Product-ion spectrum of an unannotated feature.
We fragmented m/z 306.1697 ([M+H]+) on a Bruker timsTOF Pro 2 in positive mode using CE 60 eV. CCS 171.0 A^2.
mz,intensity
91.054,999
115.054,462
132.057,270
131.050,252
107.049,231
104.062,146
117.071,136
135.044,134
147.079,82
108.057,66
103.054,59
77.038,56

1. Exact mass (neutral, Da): 305.1627
2. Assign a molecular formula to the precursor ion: C17H24NO4+
3. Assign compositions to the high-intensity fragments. 132.057 C9H8O+, 115.054 C9H7+, 91.054 C7H7+
4. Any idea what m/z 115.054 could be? C9H7+
5. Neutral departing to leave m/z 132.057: C8H16NO3
6. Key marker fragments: 77.038 = phenyl
7. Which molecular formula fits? C17H23NO4
8. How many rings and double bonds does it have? 7
9. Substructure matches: ester; amide; methoxy; benzene ring
10. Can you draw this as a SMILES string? COC(=O)CC(C)(NC(=O)C1CC1C)c1cccc(OC)c1
